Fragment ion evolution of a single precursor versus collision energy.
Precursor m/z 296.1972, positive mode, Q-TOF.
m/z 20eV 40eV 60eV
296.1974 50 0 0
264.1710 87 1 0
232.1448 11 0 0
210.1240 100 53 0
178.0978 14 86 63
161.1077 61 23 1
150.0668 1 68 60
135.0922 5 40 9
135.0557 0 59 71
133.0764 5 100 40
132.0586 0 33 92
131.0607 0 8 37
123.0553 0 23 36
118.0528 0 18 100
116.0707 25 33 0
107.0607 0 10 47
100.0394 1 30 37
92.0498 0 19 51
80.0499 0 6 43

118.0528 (C7H6N2+) becomes the base peak at high energy, while 210.1240 (C10H16N3O2+) holds that role at low energy.
ADDUCT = [M+H]+
FRAGMENTS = 264.1710 C14H22N3O2+; 232.1448 C13H18N3O+; 210.1240 C10H16N3O2+; 178.0978 C9H12N3O+; 150.0668 C7H8N3O+; 135.0922 C8H11N2+; 135.0557 C7H7N2O+; 133.0764 C8H9N2+
FORMULA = C15H25N3O3
SMILES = C1CCC1c1cnn(C)c1C(=O)N(CC)CC(OC)OC
